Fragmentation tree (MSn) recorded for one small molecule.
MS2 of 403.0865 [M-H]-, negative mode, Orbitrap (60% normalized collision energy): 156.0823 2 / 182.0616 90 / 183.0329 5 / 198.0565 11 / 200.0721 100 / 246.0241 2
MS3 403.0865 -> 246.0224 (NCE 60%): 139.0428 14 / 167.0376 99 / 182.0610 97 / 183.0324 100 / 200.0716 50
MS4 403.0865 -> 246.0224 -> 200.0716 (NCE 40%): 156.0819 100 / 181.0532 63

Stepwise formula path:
C21H15N4O3S- -(C9H7N3)-> C12H8NO3S-
formula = C21H16N4O3S
smiles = CN1C(=O)c2cccc3c(S(=O)(=O)Nc4cc(-c5ccccc5)[nH]n4)ccc1c23
